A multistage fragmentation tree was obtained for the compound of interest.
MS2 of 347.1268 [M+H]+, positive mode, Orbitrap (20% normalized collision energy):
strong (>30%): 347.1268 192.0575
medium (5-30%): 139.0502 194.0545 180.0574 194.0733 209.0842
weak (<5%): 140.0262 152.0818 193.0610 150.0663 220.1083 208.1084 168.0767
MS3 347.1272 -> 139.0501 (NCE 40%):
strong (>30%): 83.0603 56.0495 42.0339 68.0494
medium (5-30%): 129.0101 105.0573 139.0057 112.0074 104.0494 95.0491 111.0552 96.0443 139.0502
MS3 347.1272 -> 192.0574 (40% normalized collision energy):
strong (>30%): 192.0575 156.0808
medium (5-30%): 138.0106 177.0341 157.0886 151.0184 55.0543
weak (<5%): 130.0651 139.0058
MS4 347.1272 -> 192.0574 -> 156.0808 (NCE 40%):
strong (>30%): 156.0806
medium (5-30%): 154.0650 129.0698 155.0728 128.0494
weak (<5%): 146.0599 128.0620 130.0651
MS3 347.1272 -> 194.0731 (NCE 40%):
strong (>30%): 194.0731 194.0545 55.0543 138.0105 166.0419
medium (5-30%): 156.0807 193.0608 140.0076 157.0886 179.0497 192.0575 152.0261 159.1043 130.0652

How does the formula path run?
C17H20ClN4O2+ -(C11H13ClN2)-> C6H7N2O2+
C17H20ClN4O2+ -(C6H9N3O2)-> C11H11ClN+ -(ClH)-> C11H10N+
C17H20ClN4O2+ -(C6H7N3O2)-> C11H13ClN+
Formula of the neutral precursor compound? C17H19ClN4O2. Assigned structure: COc1nccc(C(=O)NCC2CCN(c3ccc(Cl)cc3)C2)n1.
